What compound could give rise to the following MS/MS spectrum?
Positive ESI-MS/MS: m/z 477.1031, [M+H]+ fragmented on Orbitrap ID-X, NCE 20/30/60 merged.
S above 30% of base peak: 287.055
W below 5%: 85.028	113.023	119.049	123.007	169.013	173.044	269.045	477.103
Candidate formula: C22H20O12. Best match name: Scutellarin methylester. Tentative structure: COC(=O)C1OC(Oc2cc3oc(-c4ccc(O)cc4)cc(=O)c3c(O)c2O)C(O)C(O)C1O. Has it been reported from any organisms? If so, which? Scoparia dulcis.
